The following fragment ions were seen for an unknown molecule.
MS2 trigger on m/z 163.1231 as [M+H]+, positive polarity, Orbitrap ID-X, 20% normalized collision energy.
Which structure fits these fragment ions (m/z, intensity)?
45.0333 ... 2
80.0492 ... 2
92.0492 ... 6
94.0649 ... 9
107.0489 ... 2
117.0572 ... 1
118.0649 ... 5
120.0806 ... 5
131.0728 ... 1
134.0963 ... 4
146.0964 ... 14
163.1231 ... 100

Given [M+H]+, one obtains M = 163.1231 - 1.0073 = 162.1158 Da.
Candidate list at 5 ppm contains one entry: C10H14N2 (+0.8 ppm, RDBE 5).
Given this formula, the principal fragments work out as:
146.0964 C10H12N+, loss of ammonia (H3N)
134.0963 C9H12N+, loss of CH3N
120.0806 C8H10N+, loss of C2H5N
118.0649 C8H8N+, loss of C2H7N
94.0649 C6H8N+, loss of C4H7N
92.0492 C6H6N+, loss of C4H9N
Classification: Alkaloids and derivatives
Pretty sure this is 3-(piperidin-2-yl)pyridine, C10H14N2, SMILES c1cncc(C2CCCCN2)c1.
